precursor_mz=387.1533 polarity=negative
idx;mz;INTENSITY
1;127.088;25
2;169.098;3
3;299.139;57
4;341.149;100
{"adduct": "[M+HCOO]-", "candidate_formulas": "C17H21F3N2O2 (-1.2 ppm), C12H27FN4O2S2 (-2.5 ppm), C10H21F3N8S (-3.2 ppm); 53 CHNOPSFCl formulas within 10 ppm", "formula": "C17H21F3N2O2", "fragments": "341.149 C17H20F3N2O2-; 127.088 C6H11N2O-", "neutral_losses": "CH2O2 (formic acid from the adduct) to 341.149", "rdbe": "7", "smiles": "O=C(NCc1ccc(C(F)(F)F)cc1C)C1CCCN(C(C)=O)C1", "instrument": "Bruker timsTOF Pro 2", "collision_energy": "stepped 20/40/60 eV", "ccs": "191.3"}
